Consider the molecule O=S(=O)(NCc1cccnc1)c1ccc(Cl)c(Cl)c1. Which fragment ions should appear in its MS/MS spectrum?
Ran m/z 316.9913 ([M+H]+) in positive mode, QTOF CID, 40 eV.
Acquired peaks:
peak_mz	I(rel)
79.0426	64
92.0503	9
93.0580	6
107.0611	100
108.0686	39
316.9918	19
CCS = 173.2
